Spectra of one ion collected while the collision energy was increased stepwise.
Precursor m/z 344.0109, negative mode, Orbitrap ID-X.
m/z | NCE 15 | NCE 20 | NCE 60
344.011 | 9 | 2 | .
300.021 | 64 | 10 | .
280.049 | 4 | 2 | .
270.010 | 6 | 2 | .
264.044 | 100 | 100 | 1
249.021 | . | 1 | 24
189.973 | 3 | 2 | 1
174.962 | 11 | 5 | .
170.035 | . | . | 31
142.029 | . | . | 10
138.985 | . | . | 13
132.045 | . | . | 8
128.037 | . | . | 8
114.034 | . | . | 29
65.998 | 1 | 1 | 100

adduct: [M-H]-
fragments: 300.021 C11H11ClN3O3S-; 264.044 C11H10N3O3S-; 174.962 C6H4ClO2S-; 138.985 C6H3O2S-
formula: C12H12ClN3O5S
smiles: O=S(=O)(Nc1cc(OC)n(C)n1)c1ccc(C(=O)O)c(Cl)c1
